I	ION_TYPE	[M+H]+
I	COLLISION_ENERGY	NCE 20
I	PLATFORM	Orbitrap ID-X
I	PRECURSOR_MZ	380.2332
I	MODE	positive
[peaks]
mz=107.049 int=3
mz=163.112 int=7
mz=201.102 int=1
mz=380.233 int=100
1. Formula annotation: C23H29N3O2
2. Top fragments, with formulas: 163.112 C11H15O+, 107.049 C7H7O+
3. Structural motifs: amide; benzene ring; imidazole
4. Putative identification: N-[(4-BUTOXYPHENYL)METHYL]-3-(2-ETHYL-1H-1,3-BENZODIAZOL-5-YL)PROPANAMIDE
5. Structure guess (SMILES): CCCCOc1ccc(CNC(=O)CCc2ccc3nc(CC)[nH]c3c2)cc1
